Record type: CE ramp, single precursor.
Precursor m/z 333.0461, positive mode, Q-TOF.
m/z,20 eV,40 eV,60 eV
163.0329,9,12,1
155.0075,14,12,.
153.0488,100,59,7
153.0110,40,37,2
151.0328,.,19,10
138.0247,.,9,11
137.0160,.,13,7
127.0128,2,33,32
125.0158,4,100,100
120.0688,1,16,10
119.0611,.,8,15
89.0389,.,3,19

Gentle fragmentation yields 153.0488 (C7H9N2S+) as the main ion, while stronger fragmentation makes 125.0158 (C7H6Cl+) the main ion.
{"adduct": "[M+H]+", "fragments": "163.0329 C8H7N2S+; 153.0488 C7H9N2S+; 151.0328 C7H7N2S+; 138.0247 C6H6N2S+; 137.0160 C8H6Cl+; 125.0158 C7H6Cl+; 89.0389 C7H5+", "formula": "C16H13ClN2O2S", "smiles": "Cc1sc(NC(=O)C2Cc3cc(Cl)ccc3O2)c(C#N)c1C"}
